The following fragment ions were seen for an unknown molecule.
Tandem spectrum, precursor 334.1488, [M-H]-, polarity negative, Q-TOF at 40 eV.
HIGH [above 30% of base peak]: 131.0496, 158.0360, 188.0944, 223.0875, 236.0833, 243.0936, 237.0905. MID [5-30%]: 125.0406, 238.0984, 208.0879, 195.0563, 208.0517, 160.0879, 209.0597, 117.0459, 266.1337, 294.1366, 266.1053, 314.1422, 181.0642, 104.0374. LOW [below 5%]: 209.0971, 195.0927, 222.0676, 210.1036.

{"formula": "C16H19F2N5O", "smiles": "CCn1nnnc1-c1cccc(NC(=O)CC2CCCC2(F)F)c1"}
